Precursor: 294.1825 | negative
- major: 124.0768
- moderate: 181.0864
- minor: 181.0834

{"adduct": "[M-H]-", "formula": "C15H25N3O3", "groups": "alcohol, urea", "smiles": "CC(C)(C)c1cc(NC(=O)NC2CCCCC2CO)no1", "instrument": "Bruker timsTOF Pro 2", "collision_energy": "60 eV", "ccs": "179.2"}
